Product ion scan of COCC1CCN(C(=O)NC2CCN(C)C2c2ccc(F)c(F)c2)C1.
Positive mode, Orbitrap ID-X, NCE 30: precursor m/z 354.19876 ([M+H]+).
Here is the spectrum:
354.19777(0.02) [C18H26F2N3O2+]
239.09909(1.00) [C12H13F2N2O+]
196.09322(0.04) [C11H12F2N+]
186.03593(0.05)
182.07781(0.02) [C10H10F2N+]
173.05962(0.08)
142.08595(0.14) [C7H12NO2+]
116.10657(0.65) [C6H14NO+]
99.08007(0.02) [C6H11O+]
84.08039(0.05) [C5H10N+]
74.09595(0.04) [C4H12N+]
70.06473(0.07) [C4H8N+]
44.04926(0.05) [C2H6N+]
